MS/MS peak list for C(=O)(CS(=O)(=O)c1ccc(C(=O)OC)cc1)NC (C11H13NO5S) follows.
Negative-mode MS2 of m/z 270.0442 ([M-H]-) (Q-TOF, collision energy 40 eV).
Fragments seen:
**High [> 30 %]** 90.0466 105.0575 134.0363 149.0491
**Mid [5–30 %]** 114.0557 119.0499 148.9968 164.0688 164.0728
CCS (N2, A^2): 168.0
